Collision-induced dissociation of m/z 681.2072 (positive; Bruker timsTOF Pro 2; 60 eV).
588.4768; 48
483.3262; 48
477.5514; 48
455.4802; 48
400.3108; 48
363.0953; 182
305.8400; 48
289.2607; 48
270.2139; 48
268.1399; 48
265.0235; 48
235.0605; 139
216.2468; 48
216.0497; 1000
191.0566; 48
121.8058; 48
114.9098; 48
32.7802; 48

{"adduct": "[2M+H]+", "formula": "C17H16N4O2S", "smiles": "Cc1ccc(Cc2nc(C(=O)NC3(c4ncon4)CC3)cs2)cc1"}
